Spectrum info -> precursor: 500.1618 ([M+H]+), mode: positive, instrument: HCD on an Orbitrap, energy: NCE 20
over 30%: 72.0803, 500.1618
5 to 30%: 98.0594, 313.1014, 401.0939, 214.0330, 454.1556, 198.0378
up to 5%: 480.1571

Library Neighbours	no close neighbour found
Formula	C23H25F4N3O3S
Groups	amide, secondary amine, sulfonamide, benzene ring, pyrrolidine, trifluoromethyl, aryl fluoride
Smiles	O=C(C(Cc1cccc(C(F)(F)F)c1)NS(=O)(=O)c1cc(F)c2c(c1)CCNC2)N1CCCC1
Name	PFI-2
